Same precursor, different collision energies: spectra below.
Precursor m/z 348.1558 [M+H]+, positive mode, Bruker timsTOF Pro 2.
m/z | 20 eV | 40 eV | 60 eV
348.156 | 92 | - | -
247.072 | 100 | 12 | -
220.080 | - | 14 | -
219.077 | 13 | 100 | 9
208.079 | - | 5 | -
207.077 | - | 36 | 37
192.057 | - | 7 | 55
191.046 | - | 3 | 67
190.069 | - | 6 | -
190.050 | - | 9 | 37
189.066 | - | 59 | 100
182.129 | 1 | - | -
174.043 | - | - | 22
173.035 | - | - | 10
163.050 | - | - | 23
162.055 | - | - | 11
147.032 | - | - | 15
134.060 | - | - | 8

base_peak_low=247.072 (C12H11N2O4+); base_peak_high=189.066 (C10H9N2O2+)
1. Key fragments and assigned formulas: 247.072 C12H11N2O4+, 219.077 C11H11N2O3+, 207.077 C10H11N2O3+, 191.046 C9H7N2O3+, 190.050 C10H8NO3+, 189.066 C10H9N2O2+, 174.043 C9H6N2O2+, 163.050 C8H7N2O2+
2. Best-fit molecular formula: C17H21N3O5
3. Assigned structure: COc1cc2ncn(CC(=O)NCC3CCCO3)c(=O)c2cc1OC
